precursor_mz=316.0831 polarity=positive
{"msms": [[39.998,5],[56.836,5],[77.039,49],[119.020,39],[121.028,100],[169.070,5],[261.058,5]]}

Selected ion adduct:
[M+H]+
Monoisotopic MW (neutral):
315.0777
Top-ranked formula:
C13H17NO6S
Q: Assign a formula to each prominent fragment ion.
121.028 C7H5O2+, 77.039 C6H5+
Unsaturation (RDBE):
6
Identity:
2-[N-(butan-2-yl)-1,3-dioxaindane-4-sulfonamido]acetic acid
SMILES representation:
O1COc2c1cccc2S(=O)(=O)N(CC(=O)O)C(C)CC
MS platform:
Bruker timsTOF Pro 2
Which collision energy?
60 eV
CCS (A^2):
158.6
